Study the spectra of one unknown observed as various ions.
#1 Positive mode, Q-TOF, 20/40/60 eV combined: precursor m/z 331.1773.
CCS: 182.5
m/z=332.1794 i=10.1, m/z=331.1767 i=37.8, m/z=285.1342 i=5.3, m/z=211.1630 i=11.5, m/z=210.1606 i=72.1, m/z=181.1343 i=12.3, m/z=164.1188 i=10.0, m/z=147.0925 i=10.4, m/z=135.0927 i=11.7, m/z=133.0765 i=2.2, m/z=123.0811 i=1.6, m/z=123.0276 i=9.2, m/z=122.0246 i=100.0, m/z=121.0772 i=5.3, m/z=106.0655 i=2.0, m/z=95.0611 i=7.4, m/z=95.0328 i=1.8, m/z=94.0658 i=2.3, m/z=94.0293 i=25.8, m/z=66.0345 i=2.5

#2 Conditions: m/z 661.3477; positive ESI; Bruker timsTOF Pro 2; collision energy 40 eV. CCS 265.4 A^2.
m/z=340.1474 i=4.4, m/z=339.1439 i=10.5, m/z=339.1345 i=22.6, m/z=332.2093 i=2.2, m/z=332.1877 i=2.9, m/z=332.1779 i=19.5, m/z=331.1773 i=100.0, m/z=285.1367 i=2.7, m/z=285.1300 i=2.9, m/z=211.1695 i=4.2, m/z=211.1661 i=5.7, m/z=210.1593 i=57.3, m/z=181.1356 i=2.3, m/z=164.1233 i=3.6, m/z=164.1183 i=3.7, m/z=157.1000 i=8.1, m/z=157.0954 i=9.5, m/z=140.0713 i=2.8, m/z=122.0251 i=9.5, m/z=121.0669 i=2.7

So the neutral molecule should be 330.1700 from 331.1773 as [M+H]+; 330.1702 from 661.3477 as [2M+H]+.
Which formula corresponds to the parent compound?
C17H22N4O3
What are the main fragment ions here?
from the [M+H]+ precursor, 210.1606 C11H20N3O+; 181.1343 C10H17N2O+; 135.0927 C8H11N2+; 122.0246 C6H4NO2+; 94.0293 C5H4NO+
Name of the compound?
5-[(3S,4R)-3-(ethoxymethyl)-4-(1-methyl-1H-pyrazol-4-yl)pyrrolidine-1-carbonyl]pyridin-2-ol
Assigned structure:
CCOCC1CN(C(=O)c2ccc(O)nc2)CC1c1cnn(C)c1
